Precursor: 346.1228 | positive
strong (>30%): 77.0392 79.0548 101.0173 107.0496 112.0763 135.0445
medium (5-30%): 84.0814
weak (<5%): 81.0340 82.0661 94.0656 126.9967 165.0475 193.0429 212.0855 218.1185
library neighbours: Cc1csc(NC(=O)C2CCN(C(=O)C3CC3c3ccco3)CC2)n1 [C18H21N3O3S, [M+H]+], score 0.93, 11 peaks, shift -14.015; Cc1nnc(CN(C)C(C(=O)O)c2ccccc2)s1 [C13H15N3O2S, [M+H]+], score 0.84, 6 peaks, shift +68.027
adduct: [M+H]+
neutral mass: 345.1147
candidate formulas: C17H19N3O3S (+2.4 ppm), C15H21FNO5P (+4.0 ppm), C17H16FN3O4 (+8.8 ppm), C9H17F6N3O4 (+9.3 ppm); 72 CHNOPSFCl formulas within 10 ppm
formula: C17H19N3O3S
diagnostic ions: 84.0814 = tetrahydropyridinium (piperidine type)
groups: amide, piperidine, furan, thiazole
smiles: O=C(Nc1nccs1)C1CCN(C(=O)C2CC2c2ccco2)CC1
instrument: Bruker timsTOF Pro 2
collision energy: 40 eV
ccs: 175.3
